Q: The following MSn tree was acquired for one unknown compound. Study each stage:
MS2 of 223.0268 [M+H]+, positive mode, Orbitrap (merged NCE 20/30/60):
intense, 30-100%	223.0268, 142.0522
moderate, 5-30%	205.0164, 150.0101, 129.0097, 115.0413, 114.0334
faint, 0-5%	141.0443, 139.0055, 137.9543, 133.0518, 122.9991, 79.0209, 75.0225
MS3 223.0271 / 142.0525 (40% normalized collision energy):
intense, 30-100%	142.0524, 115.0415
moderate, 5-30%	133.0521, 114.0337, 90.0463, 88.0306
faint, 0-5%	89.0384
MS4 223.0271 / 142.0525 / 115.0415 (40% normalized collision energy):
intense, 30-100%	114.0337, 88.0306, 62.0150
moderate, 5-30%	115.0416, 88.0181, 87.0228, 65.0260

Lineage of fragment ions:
C10H8ClN2O2+, minus CH2ClO2 gives C9H6N2+, minus CHN gives C8H5N+
- Which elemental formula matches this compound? C10H7ClN2O2
- Give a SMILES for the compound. O=C(O)c1ccn(-c2cccc(Cl)c2)n1
- Best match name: 1-(3-chlorophenyl)-1H-pyrazole-3-carboxylic acid
